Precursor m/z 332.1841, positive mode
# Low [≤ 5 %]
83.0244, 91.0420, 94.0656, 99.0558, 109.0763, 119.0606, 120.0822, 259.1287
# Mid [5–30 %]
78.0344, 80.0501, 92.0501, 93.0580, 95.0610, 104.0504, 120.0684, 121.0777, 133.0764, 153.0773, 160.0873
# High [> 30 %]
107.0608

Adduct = [M+H]+
Formula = C15H21N7O2
Fragments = 121.0777 C7H9N2+, 120.0684 C7H8N2+, 107.0608 C6H7N2+, 80.0501 C5H6N+, 78.0344 C5H4N+
Groups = amide, tertiary amine, pyridine
Smiles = CN(C)C(=O)Cn1nc2n(c1=O)CCN(Cc1ccnc(N)c1)C2
Instrument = Bruker timsTOF Pro 2
Collision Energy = 60 eV
Ccs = 170.2
